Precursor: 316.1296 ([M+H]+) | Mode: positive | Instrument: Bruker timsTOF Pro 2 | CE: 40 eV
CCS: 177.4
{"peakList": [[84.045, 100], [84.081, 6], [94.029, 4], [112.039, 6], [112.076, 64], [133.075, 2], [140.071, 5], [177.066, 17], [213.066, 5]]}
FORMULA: C16H17N3O4
SMILES: C(C)N1CC(C(=O)Nc2cccc3c2C(=O)N(C)C3=O)CC1=O
NAME: 1-ethyl-N-(2-methyl-1,3-dioxo-2,3-dihydro-1H-isoindol-4-yl)-5-oxopyrrolidine-3-carboxamide
